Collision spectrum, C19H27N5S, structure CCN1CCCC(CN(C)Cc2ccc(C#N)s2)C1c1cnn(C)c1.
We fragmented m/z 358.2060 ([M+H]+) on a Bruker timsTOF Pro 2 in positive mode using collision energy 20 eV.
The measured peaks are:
122.0062:18 165.0486:100 206.1654:10 358.2063:4
CCS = 186.9
